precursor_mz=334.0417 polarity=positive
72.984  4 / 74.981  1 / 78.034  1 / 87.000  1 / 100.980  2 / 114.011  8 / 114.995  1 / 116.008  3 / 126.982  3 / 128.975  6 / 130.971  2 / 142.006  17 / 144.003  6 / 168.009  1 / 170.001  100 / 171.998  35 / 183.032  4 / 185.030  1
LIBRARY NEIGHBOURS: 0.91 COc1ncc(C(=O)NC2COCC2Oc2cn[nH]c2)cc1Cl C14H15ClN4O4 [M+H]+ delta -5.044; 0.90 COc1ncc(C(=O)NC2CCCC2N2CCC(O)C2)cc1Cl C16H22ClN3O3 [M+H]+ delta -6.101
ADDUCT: [M+H]+
FORMULA: C15H12ClN3O2S
SMILES: COc1ncc(C(=O)N(C)c2nc3ccccc3s2)cc1Cl
INSTRUMENT: Bruker timsTOF Pro 2
COLLISION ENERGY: 40 eV
CCS: 175.4
